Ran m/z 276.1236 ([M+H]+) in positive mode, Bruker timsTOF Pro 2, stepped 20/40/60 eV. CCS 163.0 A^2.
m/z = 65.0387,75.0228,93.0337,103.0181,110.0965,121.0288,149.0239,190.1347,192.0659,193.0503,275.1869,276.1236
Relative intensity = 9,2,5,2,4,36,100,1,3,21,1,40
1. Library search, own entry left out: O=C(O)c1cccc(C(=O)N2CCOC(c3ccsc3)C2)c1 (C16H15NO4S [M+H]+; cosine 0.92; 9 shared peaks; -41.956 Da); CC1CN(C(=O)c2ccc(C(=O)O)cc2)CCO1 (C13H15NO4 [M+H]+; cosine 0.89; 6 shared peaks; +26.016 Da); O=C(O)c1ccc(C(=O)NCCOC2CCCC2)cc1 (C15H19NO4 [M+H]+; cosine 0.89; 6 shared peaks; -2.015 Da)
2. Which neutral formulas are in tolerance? C15H17NO4 (+2.1 ppm), C12H18FNO5 (-2.1 ppm), C13H19F2NOS (+2.8 ppm), C13H14FN5O (-7.0 ppm); 18 CHNOPSFCl formulas within 10 ppm
3. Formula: C15H17NO4
4. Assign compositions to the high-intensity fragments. 193.0503 C10H9O4+, 149.0239 C8H5O3+, 121.0288 C7H5O2+
5. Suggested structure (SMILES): O=C(O)c1cccc(C(=O)N2CCOC3CCCC32)c1
6. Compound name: 3-{octahydrocyclopenta[b][1,4]oxazine-4-carbonyl}benzoic acid
